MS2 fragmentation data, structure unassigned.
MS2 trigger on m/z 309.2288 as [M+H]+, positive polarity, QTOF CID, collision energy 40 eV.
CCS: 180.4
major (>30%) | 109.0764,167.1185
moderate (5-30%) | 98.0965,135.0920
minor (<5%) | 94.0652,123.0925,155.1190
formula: C16H28N4O2
smiles: COCCn1nc(C)c(CNC(=O)CN2CCC(C)C2)c1C
